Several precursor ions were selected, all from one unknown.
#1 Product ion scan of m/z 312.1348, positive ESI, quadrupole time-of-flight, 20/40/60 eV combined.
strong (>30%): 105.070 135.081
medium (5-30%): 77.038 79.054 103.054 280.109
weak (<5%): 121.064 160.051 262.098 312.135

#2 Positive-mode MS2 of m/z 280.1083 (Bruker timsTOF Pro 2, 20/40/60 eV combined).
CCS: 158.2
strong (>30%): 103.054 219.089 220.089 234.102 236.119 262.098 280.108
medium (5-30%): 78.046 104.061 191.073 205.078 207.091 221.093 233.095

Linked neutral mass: 311.1275 from 312.1348 as [M+H]+; 311.1272 from 280.1083 as [M+H-CH3OH]+
1. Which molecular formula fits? C17H17N3O3
2. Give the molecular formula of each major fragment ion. from the [M+H]+ precursor, 135.081 C9H11O+; 105.070 C8H9+; 103.054 C8H7+; 79.054 C6H7+; 77.038 C6H5+
3. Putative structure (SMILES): C(OC)c1cccc(CNc2ccc3[nH]nc(C(=O)O)c3c2)c1
